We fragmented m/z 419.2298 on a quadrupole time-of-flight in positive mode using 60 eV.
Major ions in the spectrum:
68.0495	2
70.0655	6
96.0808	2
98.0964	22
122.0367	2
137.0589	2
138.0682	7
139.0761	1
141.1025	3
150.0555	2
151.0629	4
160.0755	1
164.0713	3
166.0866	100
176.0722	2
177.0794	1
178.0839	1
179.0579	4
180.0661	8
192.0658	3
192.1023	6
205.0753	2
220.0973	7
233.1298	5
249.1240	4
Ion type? [M+H]+. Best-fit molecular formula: C21H30N4O5. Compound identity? N'-[1-(3,5-dimethoxyphenyl)-2-oxopyrrolidin-3-yl]-N-[(1-ethylazetidin-2-yl)methyl]-N'-methylethanediamide. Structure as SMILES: CCN1CCC1CNC(=O)C(=O)N(C)C1CCN(c2cc(OC)cc(OC)c2)C1=O.
